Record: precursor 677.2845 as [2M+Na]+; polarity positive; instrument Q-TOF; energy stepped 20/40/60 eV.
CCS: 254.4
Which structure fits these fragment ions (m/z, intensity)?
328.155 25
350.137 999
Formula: C19H21NO4
Smiles: O1COc2ccc(C(=O)NCC(CO)Cc3ccc(C)cc3)cc21
